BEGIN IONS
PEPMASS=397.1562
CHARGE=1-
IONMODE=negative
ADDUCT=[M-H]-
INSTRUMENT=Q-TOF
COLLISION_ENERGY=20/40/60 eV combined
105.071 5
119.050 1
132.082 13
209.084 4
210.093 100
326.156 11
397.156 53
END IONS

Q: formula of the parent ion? C25H21N2O3-
Identify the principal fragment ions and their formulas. 210.093 C14H12NO-; 209.084 C14H11NO-; 132.082 C9H10N-; 105.071 C8H9-
The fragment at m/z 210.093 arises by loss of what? C11H9NO2
Which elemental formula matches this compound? C25H22N2O3
Rings/DBs: 16
Anyone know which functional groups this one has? amide; benzene ring
Give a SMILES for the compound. O=C(Nc1cccc(-c2ccc3c(c2)CCO3)c1)C(=O)NCC1Cc2ccccc21
Compound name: N-({bicyclo[4.2.0]octa-1,3,5-trien-7-yl}methyl)-N'-[3-(2,3-dihydro-1-benzofuran-5-yl)phenyl]ethanediamide
